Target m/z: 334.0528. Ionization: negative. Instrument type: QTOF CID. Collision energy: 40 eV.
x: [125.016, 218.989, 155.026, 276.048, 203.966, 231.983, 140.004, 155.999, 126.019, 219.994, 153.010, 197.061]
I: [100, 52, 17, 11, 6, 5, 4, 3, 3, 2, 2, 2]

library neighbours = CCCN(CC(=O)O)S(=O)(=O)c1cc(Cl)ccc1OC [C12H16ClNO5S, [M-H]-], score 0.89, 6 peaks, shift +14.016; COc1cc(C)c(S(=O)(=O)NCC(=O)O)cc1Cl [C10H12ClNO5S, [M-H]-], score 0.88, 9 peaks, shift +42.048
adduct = [M-H]-
formula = C13H18ClNO5S
groups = carboxylic acid; methoxy; sulfonamide; benzene ring; aryl chloride
name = 2-(N-propyl-5-chloro-4-methoxy-2-methylbenzenesulfonamido)acetic acid
smiles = CCCN(CC(=O)O)S(=O)(=O)c1cc(Cl)c(OC)cc1C
